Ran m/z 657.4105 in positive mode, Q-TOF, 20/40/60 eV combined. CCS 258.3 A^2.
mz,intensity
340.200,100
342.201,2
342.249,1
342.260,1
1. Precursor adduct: [2M+Na]+
2. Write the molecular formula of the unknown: C18H27N3O2
3. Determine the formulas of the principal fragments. 340.200 C18H27N3NaO2+
